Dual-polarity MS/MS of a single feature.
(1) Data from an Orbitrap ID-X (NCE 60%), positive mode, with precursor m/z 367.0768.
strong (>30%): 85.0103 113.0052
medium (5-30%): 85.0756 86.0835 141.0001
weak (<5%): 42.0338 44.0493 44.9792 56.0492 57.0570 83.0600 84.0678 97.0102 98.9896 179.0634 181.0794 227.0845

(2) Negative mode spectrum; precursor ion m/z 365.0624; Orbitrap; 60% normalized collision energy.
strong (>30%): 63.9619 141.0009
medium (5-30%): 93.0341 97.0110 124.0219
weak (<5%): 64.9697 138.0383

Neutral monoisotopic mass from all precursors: 366.0695 from 367.0768 as [M+H]+; 366.0697 from 365.0624 as [M-H]-.
Elemental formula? C16H18N2O4S2. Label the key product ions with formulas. from the [M-H]- precursor, 141.0009 C6H5O2S-, 124.0219 C6H6NS-, 97.0110 C5H5S-, 64.9697 HO2S-, 63.9619 O2S-. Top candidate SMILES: O=C(O)C(c1ccsc1)N1CCN(S(=O)(=O)c2ccccc2)CC1.
